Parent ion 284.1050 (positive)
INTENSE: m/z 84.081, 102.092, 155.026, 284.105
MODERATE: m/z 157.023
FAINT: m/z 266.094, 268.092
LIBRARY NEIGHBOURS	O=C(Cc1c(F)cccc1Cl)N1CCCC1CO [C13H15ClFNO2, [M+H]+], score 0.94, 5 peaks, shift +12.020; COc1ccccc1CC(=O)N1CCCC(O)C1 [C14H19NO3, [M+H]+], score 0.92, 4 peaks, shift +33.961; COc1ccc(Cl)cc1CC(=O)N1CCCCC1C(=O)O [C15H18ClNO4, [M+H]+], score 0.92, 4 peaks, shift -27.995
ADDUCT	[M+H]+
FORMULA	C14H18ClNO3
NAME	2-(5-chloro-2-methoxyphenyl)-1-(3-hydroxypiperidin-1-yl)ethan-1-one
SMILES	COc1ccc(Cl)cc1CC(=O)N1CCCC(O)C1
INSTRUMENT	Bruker timsTOF Pro 2
COLLISION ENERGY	20 eV
CCS	162.3
